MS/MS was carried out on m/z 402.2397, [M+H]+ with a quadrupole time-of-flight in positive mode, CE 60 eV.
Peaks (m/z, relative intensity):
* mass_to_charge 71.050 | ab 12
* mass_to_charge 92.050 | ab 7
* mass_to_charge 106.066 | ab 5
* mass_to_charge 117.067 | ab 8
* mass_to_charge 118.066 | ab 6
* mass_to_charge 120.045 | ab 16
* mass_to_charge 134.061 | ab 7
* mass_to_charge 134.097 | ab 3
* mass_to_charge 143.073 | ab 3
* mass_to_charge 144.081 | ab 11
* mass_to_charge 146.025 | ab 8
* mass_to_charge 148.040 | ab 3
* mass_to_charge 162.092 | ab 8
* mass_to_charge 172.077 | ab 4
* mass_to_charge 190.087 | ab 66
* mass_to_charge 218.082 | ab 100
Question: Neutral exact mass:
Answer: 401.2315
Question: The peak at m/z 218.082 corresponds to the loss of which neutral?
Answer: C10H20N2O
Question: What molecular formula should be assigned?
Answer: C22H31N3O4
Question: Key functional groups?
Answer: amide; tertiary amine; benzene ring; piperidine; morpholine
Question: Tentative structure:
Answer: O=C(Nc1cccc(C(=O)N2CCC(CN3CCOCC3)CC2)c1)C1CCCO1
